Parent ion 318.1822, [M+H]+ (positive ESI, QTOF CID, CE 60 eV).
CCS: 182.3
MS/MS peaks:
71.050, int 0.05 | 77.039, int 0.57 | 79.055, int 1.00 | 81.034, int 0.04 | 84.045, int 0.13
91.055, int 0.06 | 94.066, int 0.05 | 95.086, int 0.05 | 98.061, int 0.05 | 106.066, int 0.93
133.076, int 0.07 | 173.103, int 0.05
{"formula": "C17H23N3O3", "smiles": "CCc1cccc(C(=O)NC2CCC(=O)NC2C2CCCO2)n1"}
